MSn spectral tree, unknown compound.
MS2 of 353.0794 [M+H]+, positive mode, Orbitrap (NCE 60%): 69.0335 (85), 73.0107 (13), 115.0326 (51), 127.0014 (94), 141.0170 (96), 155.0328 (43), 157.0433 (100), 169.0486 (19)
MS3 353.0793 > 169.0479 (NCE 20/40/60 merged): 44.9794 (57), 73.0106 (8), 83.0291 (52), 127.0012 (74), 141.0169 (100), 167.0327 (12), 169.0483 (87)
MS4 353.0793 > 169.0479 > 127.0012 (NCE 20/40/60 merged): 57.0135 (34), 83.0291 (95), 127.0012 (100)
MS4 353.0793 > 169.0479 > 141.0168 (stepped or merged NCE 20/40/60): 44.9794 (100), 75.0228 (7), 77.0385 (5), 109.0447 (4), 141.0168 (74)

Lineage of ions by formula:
C16H18FN2O2S2+ -(C7H8N2O2S)-> C9H10FS+ -(C3H6)-> C6H4FS+
C16H18FN2O2S2+ -(C7H8N2O2S)-> C9H10FS+ -(C2H4)-> C7H6FS+
Question: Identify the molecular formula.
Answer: C16H17FN2O2S2
Question: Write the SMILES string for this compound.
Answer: CC(=O)c1sc(NC(=O)CCCSc2ccc(F)cc2)nc1C
